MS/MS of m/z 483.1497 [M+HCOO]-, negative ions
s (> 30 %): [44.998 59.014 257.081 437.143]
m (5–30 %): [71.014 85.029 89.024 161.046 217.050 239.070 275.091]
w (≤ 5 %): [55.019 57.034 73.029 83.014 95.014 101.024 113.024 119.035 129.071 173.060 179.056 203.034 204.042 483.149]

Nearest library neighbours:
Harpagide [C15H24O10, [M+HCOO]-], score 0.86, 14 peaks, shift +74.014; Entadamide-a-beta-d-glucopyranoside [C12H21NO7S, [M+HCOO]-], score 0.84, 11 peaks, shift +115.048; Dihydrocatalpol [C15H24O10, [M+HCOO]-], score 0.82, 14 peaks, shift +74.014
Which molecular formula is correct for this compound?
C21H26O10
Annotated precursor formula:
C22H27O12-
Q: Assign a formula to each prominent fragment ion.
437.143 C21H25O10-; 257.081 C15H13O4-; 59.014 C2H3O2-
Any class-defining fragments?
59.014 = acetate or sugar cross-ring ion
Ontology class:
Organoheterocyclic compounds > Benzopyrans > 1-benzopyrans
Natural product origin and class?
Polyketides; Chromanes
Which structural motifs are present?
phenol; alcohol; glycoside; benzene ring
Proposed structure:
Cc1cc(=O)c2c(O)c3c(cc2o1)OC(C(C)(C)OC1OC(CO)C(O)C(O)C1O)C3
What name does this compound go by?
Monnieriside g
Instrument:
Orbitrap ID-X
Which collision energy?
stepped or merged NCE 15/20/60
